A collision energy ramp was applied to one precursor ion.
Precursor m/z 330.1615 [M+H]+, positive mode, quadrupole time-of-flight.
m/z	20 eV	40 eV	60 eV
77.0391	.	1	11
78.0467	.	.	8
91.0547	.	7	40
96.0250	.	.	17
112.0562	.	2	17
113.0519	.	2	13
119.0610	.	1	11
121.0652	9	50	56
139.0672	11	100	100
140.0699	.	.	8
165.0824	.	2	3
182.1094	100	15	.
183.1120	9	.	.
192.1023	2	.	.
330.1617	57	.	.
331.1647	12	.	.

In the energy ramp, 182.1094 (C9H13FN3+) starts as the base peak and 139.0672 (C7H8FN2+) ends as it.
formula	C18H20FN3O2
smiles	COc1cccc(CC(=O)N2CCN(c3ncccc3F)CC2)c1
